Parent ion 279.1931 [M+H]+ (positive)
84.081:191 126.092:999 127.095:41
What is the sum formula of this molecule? C13H22N6O
Unsaturation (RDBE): 6
Predicted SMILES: CC(=O)N(CC1CCCN1Cc1nnnn1C)C1CC1
Instrument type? Bruker timsTOF Pro 2
CE: 40 eV
CCS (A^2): 159.7
